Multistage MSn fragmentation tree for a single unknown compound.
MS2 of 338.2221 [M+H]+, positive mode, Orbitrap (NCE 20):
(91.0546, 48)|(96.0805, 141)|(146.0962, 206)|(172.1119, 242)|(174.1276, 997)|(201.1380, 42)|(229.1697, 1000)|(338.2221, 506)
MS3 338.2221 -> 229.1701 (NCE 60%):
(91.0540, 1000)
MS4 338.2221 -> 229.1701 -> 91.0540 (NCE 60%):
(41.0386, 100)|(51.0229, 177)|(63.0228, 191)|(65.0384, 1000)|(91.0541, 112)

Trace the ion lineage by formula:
C21H28N3O+ -(C6H7NO)-> C15H21N2+ -(C8H14N2)-> C7H7+
Provide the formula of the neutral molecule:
C21H27N3O
Output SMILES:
Cc1cc(OC2CN(C3CCN(Cc4ccccc4)CC3)C2)ccn1
